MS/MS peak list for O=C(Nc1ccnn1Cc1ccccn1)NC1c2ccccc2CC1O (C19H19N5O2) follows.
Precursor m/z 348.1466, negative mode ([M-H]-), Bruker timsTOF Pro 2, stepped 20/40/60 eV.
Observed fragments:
81.0334 5
130.0416 5
144.0469 2 C9H6NO-
146.0616 40 C9H8NO-
173.0832 25 C9H9N4-
174.0558 100 C10H8NO2-
CCS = 185.9
